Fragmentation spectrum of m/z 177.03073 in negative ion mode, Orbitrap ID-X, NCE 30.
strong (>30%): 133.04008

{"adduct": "[M-H]-", "neutral_mass": "178.0378", "formula": "C8H6N2O3", "smiles": "c1cc(C(=O)O)c2[nH]c(=O)[nH]c2c1"}
